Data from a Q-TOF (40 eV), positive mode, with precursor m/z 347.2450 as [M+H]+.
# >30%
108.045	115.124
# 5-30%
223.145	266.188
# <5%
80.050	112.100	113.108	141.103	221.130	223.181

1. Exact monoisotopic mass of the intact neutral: 346.2369
2. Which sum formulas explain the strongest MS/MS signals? 266.188 C14H24N3O2+; 223.145 C12H19N2O2+; 115.124 C6H15N2+; 113.108 C6H13N2+; 108.045 C6H6NO+
3. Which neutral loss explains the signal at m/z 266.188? C5H7N
4. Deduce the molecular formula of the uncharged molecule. C19H30N4O2
5. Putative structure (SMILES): CCN1CCN(C(=O)CC2CCN(C(=O)c3cccn3C)CC2)CC1
